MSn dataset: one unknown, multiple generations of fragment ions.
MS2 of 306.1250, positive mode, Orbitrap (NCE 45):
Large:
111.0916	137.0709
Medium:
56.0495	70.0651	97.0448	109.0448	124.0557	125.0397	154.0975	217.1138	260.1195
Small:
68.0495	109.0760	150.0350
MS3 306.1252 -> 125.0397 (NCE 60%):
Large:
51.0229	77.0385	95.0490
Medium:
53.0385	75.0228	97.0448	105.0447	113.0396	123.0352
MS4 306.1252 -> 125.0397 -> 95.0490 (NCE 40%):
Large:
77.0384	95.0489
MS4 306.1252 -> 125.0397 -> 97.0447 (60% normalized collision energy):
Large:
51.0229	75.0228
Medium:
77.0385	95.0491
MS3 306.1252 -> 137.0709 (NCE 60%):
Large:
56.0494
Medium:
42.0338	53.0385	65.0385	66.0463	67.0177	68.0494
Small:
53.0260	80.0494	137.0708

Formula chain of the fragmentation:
C15H17FN3O3+ -(C8H11N3O2)-> C7H6FO+ -(CO)-> C6H6F+
C15H17FN3O3+ -(C8H8FNO2)-> C7H9N2O+
adduct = [M+H]+
formula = C15H16FN3O3
smiles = Cc1nn(C)c(C)c1C(=O)NC(C(=O)O)c1ccccc1F
name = 2-(2-fluorophenyl)-2-[(1,3,5-trimethyl-1H-pyrazol-4-yl)formamido]acetic acid
